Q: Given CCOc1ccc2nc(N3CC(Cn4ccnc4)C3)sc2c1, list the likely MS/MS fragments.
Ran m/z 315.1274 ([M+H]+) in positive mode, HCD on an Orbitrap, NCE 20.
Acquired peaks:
- > 30 %: 109.0756 [C6H9N2+]; 298.1011 [C16H16N3OS+]; 315.1275 [C16H19N4OS+]
- 5–30 %: 121.0756 [C7H9N2+]; 195.0585 [C9H11N2OS+]; 247.0900 [C13H15N2OS+]
- ≤ 5 %: 106.0649 [C7H8N+]; 207.0585 [C10H11N2OS+]; 270.0695 [C14H12N3OS+]
